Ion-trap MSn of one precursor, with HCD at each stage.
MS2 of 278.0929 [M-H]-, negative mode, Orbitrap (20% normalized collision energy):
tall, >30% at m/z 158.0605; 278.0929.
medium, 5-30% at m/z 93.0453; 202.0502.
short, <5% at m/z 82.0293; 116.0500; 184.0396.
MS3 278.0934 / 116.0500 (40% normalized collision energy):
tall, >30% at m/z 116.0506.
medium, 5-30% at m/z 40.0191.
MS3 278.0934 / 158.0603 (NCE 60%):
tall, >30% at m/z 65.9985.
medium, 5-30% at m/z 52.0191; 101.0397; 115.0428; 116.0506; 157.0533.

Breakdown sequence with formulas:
C16H12N3O2-, minus C8H6N2O2 gives C8H6N-
C16H12N3O2-, minus C6H4N2O gives C10H8NO-
What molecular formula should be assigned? C16H13N3O2
What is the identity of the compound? 5-methyl-3-phenyl-N-(pyridin-4-yl)-1,2-oxazole-4-carboxamide
Best-matching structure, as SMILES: c1cccc(-c2noc(C)c2C(=O)Nc2ccncc2)c1
